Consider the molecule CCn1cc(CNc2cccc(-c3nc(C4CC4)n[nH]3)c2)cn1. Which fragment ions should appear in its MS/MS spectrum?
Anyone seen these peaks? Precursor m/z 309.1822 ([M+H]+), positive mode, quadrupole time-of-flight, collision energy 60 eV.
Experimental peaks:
81.0454 100
106.0529 3
109.0765 37
118.0535 3
119.0591 3
131.0622 5
147.0793 4
172.0879 7
173.0953 19
199.0974 5
200.1059 3
Ion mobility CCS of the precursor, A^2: 170.5
